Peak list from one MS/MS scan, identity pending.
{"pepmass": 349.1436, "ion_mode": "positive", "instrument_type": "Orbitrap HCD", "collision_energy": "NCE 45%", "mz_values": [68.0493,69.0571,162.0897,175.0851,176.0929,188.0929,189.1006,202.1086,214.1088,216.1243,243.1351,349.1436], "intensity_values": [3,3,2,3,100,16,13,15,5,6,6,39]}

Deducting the [M+H]+ adduct from the precursor gives 349.1436 - 1.0073 = 348.1363 Da.
Mass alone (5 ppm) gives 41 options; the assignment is C15H20N6O2S, error -1.5 ppm, RDBE 9.
Assign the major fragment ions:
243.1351 C12H15N6+, loss of C3H6O2S
202.1086 C10H12N5+, loss of C5H9NO2S
189.1006 C9H11N5+, loss of C6H10NO2S
188.0929 C9H10N5+, loss of C6H11NO2S
176.0929 C8H10N5+, loss of C7H11NO2S
Substructure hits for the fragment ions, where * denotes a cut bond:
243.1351 *N1CCN(c2cc(-n3cc(C)cn3)ncn2)CC1
176.0929 *N(*)c1cc(-n2cc(C)cn2)ncn1
With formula C15H20N6O2S, the structure that explains the spectrum is Cc1cnn(-c2cc(N3CCN(S(=O)(=O)C4CC4)CC3)ncn2)c1.
